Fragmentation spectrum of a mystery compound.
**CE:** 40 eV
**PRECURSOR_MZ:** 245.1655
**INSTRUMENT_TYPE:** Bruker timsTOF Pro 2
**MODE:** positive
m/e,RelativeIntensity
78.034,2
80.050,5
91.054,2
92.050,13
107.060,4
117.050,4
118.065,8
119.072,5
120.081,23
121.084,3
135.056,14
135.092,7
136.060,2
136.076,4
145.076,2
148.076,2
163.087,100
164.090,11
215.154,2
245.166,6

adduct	[M+H]+
formula	C15H20N2O
smiles	O=C(NC1CCCCC1)c1ccnc(C2CC2)c1
